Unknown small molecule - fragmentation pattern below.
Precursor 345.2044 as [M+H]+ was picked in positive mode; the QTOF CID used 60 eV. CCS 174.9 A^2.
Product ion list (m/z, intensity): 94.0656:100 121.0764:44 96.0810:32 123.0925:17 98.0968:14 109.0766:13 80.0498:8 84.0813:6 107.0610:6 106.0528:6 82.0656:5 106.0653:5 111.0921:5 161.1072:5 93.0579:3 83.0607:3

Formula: C17H24N6O2
Smiles: CCc1ncc(CNC2CCCCN(Cc3nc(C)no3)C2=O)cn1
